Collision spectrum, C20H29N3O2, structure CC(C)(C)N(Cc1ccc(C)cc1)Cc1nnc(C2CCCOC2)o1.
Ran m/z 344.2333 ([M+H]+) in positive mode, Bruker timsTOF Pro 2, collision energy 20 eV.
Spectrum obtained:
105.071:845 134.097:384 155.082:101 190.159:999 259.145:464 288.171:930 344.234:101
CCS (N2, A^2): 184.4
